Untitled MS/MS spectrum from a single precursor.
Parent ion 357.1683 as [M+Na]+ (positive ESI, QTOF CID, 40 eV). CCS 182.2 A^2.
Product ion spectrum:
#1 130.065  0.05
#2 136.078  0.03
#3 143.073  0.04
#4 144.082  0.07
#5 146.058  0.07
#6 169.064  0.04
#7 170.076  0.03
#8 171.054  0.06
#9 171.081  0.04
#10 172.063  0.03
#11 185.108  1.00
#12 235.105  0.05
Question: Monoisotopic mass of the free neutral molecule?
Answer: 334.1794
Question: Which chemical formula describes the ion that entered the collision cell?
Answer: C20H22N4NaO+
Question: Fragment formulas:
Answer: 185.108 C12H13N2+, 171.054 C8H8N2NaO+
Question: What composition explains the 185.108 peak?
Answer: C12H13N2+
Question: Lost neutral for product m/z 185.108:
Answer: C8H9N2NaO
Question: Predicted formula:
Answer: C20H22N4O
Question: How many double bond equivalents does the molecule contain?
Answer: 12
Question: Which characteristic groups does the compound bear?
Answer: amide; aniline nitrogen; benzene ring; pyrazole
Question: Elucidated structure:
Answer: CNC(=O)c1ccccc1NCc1ccc(-n2nc(C)cc2C)cc1
Question: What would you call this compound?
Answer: 2-({[4-(3,5-dimethyl-1H-pyrazol-1-yl)phenyl]methyl}amino)-N-methylbenzamide
